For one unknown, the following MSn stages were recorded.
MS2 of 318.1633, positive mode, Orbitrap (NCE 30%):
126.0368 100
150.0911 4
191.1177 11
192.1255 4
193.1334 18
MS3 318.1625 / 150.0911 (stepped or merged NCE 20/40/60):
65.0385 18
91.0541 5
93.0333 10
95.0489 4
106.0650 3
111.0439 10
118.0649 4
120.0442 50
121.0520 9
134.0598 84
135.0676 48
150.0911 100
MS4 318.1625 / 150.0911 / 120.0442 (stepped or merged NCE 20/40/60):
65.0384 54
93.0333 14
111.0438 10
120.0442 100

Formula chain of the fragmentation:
C17H24N3OS+, minus C8H12N2S gives C9H12NO+, minus C2H6 gives C7H6NO+
1. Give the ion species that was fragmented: [M+H]+
2. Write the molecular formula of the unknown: C17H23N3OS
3. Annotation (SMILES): COc1ccccc1N1CCN(Cc2sc(C)nc2C)CC1
